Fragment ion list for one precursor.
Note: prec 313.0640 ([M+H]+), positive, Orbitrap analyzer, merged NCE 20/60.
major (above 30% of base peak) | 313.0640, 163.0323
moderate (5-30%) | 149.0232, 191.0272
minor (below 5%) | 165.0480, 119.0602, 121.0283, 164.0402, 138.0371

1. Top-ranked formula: C16H12N2O3S
2. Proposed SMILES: s1c(C(=O)c2ccc3c(c2)OCO3)c(N)c2ccc(C)nc12
